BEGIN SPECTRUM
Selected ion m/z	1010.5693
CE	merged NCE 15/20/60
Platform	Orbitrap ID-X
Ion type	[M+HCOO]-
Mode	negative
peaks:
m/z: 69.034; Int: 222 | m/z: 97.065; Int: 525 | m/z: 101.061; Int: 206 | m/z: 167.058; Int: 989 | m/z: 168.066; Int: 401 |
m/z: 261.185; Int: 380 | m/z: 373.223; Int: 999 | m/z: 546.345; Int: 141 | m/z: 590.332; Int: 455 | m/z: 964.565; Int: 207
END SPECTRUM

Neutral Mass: 965.5725
Precursor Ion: C53H80N5O14-
Fragments: 964.565 C52H78N5O12-
Formula: C52H79N5O12
Smiles: COC1CC2CCC(C)C(O)(O2)C(=O)C(=O)N2CCCCC2C(=O)OC(C(C)CC2CCC(n3cnnn3)C(OC)C2)CC(=O)C(C)C=C(C)C(O)C(OC)C(=O)C(C)CC(C)C=CC=CC=C1C
Name: Zotarolimus
